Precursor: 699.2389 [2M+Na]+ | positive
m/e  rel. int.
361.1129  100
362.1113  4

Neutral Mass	338.1242
Formula	C17H17F3N2O2
Precursor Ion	C34H34F6N4NaO4+
Instrument	Bruker timsTOF Pro 2
Collision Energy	20/40/60 eV combined
Ccs	242.4
